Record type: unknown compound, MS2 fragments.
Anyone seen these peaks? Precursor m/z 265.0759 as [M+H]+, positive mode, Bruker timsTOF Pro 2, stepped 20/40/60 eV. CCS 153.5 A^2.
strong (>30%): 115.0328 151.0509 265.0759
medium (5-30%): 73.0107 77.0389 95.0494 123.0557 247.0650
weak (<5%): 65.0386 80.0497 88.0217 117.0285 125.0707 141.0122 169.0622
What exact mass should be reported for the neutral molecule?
264.0681
Characteristic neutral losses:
H2O (water) to 247.0650
Determine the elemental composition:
C11H12N4O2S
Double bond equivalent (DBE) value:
8
Which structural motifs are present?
amide; thiazole
Structure, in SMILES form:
Cc1cnc(NC(=O)c2c(C)c(C)n[nH]c2=O)s1
